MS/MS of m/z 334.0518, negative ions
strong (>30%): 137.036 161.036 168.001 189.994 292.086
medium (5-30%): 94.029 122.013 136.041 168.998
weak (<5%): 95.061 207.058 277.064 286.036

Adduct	[M-H]-
Formula	C14H11ClFN5O2
Fragments	137.036 C6H5N2O2-, 95.061 C5H7N2-, 94.029 C5H4NO-
Groups	amide, benzene ring, aryl fluoride, aryl chloride, alkyne
Smiles	C#CCC(NC(=O)c1cn(-c2cccc(Cl)c2F)nn1)C(N)=O
Instrument	Bruker timsTOF Pro 2
Collision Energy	20 eV
Ccs	184.8
